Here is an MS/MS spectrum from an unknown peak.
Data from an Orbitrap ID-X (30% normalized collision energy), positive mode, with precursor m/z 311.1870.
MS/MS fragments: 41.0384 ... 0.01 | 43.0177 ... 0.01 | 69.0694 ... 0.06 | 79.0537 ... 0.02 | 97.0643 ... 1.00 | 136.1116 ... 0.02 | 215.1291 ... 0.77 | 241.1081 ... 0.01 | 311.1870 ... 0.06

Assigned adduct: [M+H]+. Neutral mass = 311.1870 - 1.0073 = 310.1797 Da.
Candidates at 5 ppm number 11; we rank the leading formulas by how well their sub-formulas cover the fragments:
C18H22N4O +1.2 ppm, 100%
C8H20F2N10O +2.5 ppm, 100%
C10H26N6O3S +3.3 ppm, 98%
C15H23FN4O2 -2.5 ppm, 59%
Rather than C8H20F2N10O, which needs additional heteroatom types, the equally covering C18H22N4O is selected (+1.2 ppm, RDBE 10).
Diagnostic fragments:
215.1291 C12H15N4+, loss of C6H8O
97.0643 C6H9O+, loss of C12H14N4
69.0694 C5H9+, loss of C13H14N4O
Product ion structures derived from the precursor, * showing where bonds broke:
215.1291 *N1CC2CN(c3ccc(C#N)cn3)CC2C1
97.0643 *C(=O)C1CC1(C)C
69.0694 *C1CC1(C)C
With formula C18H22N4O, the structure that explains the spectrum is CC1(C)CC1C(=O)N1CC2CN(c3ccc(C#N)cn3)CC2C1.
